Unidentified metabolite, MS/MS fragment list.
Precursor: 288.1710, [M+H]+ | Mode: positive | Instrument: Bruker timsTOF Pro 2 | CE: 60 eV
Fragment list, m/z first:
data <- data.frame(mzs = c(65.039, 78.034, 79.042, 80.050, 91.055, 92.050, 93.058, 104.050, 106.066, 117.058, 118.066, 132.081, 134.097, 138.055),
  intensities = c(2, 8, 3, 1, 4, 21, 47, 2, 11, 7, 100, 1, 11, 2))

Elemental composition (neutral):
C16H21N3O2
Structure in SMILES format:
CC(C)c1cc(C(=O)NC(c2ccccn2)C(C)C)no1
